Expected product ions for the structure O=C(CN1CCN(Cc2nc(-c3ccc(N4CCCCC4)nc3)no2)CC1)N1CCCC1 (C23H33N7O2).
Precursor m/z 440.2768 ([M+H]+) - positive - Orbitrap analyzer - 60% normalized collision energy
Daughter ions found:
Dominant, 30-100%:
111.0913 [C6H11N2+] 98.0834 [C5H10N2+]
Intermediate, 5-30%:
84.0804 [C5H10N+] 97.0756 [C5H9N2+] 210.1602 [C11H20N3O+] 139.0863 [C7H11N2O+] 153.1020 [C8H13N2O+] 113.1070 [C6H13N2+] 70.0647 [C4H8N+] 72.0804 [C4H10N+] 110.0597 [C6H8NO+]
Minor, 0-5%:
82.0647 [C5H8N+]
